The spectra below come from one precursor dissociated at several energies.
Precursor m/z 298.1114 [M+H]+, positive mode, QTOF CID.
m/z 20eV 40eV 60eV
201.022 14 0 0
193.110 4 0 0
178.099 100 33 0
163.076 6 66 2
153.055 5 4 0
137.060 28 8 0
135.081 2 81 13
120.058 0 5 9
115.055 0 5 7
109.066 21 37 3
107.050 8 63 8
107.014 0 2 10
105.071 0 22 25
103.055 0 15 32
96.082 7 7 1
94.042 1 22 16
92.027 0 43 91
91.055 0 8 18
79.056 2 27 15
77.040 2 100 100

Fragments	201.022 C8H9O4S+; 137.060 C8H9O2+; 109.066 C7H9O+; 107.050 C7H7O+; 103.055 C8H7+; 94.042 C6H6O+; 92.027 C6H4O+; 91.055 C7H7+
Formula	C14H19NO4S
Smiles	C=CCN(CC=C)S(=O)(=O)c1cc(OC)ccc1OC
Name	2,5-dimethoxy-N,N-bis(prop-2-en-1-yl)benzene-1-sulfonamide
